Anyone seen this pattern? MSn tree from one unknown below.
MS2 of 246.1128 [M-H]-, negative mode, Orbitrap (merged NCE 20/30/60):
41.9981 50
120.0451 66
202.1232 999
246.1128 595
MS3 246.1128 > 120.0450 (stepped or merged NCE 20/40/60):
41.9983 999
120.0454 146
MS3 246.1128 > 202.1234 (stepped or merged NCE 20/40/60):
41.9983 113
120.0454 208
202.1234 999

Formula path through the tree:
C14H16NO3- -(C7H10O2)-> C7H6NO-
C14H16NO3- -(CO2)-> C13H16NO-
FORMULA: C14H17NO3
SMILES: CC1(C(=O)O)CCCN(C(=O)c2ccccc2)C1
